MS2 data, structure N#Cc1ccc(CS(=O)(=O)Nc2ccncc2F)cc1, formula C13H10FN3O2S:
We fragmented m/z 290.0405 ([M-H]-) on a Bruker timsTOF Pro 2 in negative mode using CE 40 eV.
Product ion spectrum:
{"x": [65.015, 89.015, 90.022, 102.035, 110.029], "rel_int": [0.06, 0.04, 0.04, 0.12, 1.00], "ann": ["", "C5HN2-", "C5H2N2-", "C7H4N-", ""]}
